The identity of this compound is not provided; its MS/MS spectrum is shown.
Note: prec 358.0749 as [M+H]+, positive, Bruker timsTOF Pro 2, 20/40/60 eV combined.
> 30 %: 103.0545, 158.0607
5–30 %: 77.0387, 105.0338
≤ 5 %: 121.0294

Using [M+H]+, the arithmetic 358.0749 - 1.0073 gives 357.0676 Da for M.
116 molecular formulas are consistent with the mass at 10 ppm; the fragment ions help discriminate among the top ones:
C11H15N7O3S2 -0.4 ppm, 100%
C16H9F2N5O3 +0.8 ppm, 100%
C13H14Cl2FN7 +1.3 ppm, 100%
C18H15NO5S +1.5 ppm, 100%
Peak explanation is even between C18H15NO5S and C11H15N7O3S2. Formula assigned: C18H15NO5S (+1.5 ppm, RDBE 12).
So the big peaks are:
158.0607 C10H8NO+, loss of C8H8O4S
105.0338 C7H5O+, loss of C11H11NO4S; benzoyl
77.0387 C6H5+, loss of C12H11NO5S; phenyl
The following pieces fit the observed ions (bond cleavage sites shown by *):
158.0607 *Cc1ncc(-c2ccccc2)o1
105.0338 *C(=O)c1ccc(*)cc1
77.0387 *c1ccccc1
Final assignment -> (5-phenyl-1,3-oxazol-2-yl)methyl 4-methanesulfonylbenzoate, C18H15NO5S, CS(=O)(=O)c1ccc(C(=O)OCc2ncc(-c3ccccc3)o2)cc1
